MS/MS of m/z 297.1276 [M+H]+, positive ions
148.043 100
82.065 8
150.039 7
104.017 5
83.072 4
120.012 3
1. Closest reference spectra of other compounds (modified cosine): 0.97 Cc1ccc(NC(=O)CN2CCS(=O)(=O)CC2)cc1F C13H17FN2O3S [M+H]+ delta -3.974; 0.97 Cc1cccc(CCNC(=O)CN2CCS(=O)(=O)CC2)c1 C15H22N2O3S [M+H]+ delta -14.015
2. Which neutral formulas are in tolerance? C11H18F6O2 (-2.6 ppm), C14H20N2O3S (+2.9 ppm), C10H20N2O8 (-5.5 ppm), C16H18F2O3 (-7.0 ppm); 32 CHNOPSFCl formulas within 10 ppm
3. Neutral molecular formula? C14H20N2O3S
4. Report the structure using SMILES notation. Cc1cccc(C)c1NC(=O)CN1CCS(=O)(=O)CC1
5. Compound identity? N-(2,6-dimethylphenyl)-2-(1,1-dioxo-1lambda6-thiomorpholin-4-yl)acetamide
6. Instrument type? Bruker timsTOF Pro 2
7. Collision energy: 40 eV
8. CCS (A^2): 172.0
